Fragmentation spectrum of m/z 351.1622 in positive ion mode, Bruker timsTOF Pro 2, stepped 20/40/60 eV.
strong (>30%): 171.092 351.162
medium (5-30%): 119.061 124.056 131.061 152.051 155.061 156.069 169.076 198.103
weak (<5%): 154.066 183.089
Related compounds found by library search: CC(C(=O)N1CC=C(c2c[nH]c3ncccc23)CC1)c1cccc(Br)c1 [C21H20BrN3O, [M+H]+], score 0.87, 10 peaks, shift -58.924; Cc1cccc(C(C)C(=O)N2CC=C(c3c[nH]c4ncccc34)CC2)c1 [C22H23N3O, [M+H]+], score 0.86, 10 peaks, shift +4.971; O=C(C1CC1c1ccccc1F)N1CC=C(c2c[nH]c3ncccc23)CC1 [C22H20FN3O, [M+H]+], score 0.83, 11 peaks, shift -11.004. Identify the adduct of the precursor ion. [M+H]+. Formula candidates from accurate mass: C14H27ClN4O2S (+1.7 ppm), C20H19FN4O (+1.8 ppm), C19H24ClFN2O (-3.4 ppm), C12H18N10O3 (-4.0 ppm), C9H25ClF2N8S (-8.6 ppm); 63 CHNOPSFCl formulas within 10 ppm. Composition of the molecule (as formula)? C20H19FN4O. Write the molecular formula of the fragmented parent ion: C20H20FN4O+. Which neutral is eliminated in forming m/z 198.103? C8H8FNO. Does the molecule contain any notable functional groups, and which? urea, benzene ring, pyridine, aryl fluoride. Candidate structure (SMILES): CN(C(=O)N1CC=C(c2c[nH]c3ncccc23)CC1)c1ccc(F)cc1. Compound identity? N-(4-fluorophenyl)-N-methyl-4-{1H-pyrrolo[2,3-b]pyridin-3-yl}-1,2,3,6-tetrahydropyridine-1-carboxamide.
